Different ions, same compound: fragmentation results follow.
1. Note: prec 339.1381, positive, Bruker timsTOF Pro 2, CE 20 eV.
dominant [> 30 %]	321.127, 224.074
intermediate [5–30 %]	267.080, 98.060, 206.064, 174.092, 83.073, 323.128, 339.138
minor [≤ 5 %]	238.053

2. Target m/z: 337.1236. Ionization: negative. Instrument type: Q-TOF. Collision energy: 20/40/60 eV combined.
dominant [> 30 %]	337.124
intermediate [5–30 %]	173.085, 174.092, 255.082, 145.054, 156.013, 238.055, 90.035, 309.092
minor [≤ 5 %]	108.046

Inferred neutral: 338.1308 from 339.1381 as [M+H]+; 338.1309 from 337.1236 as [M-H]-
formula	C16H22N2O4S
fragments	from the [M-H]- precursor, 255.082 C11H15N2O3S-, 174.092 C11H12NO-, 173.085 C11H11NO-, 156.013 C6H6NO2S-, 145.054 C9H7NO-
smiles	O=C(Nc1cccc(S(=O)(=O)N2CCCC(O)C2)c1)C1CCC1
